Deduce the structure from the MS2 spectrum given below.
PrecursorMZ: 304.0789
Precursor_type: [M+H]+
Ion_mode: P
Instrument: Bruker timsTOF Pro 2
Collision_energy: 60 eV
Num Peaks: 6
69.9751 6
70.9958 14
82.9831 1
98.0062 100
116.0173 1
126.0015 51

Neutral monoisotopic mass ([M+H]+): 304.0789 - 1.0073 = 303.0716 Da
formula_candidates=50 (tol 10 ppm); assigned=C11H17N3O3S2; error=+1.6 ppm; rdbe=5
Fragment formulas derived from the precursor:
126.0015 C5H4NOS+, loss of C6H14N2O2S
98.0062 C4H4NS+, loss of C7H14N2O3S
70.9958 C3H3S+, loss of C8H15N3O3S
69.9751 C2NS+, loss of C9H18N2O3S
Substructure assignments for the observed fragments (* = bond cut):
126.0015 *C(=O)c1cc(C)sn1
98.0062 *c1cc(C)sn1
Our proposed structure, O=C(c1cc(C)sn1)N1CC(C)C(CS(N)(=O)=O)C1, matches the formula C11H17N3O3S2.
